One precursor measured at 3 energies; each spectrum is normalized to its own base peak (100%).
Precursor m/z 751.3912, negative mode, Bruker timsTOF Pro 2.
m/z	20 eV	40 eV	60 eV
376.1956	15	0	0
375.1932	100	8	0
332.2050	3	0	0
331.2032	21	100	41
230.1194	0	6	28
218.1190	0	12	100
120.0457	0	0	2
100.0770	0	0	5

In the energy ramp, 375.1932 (C20H27N2O5-) starts as the base peak and 218.1190 (C13H16NO2-) ends as it.
adduct: [2M-H]-
fragments: 375.1932 C20H27N2O5-, 331.2032 C19H27N2O3-, 230.1194 C14H16NO2-, 218.1190 C13H16NO2-
formula: C20H28N2O5
smiles: COc1ccc(C(NC(=O)C2CCCN(C(=O)C(C)(C)C)C2)C(=O)O)cc1
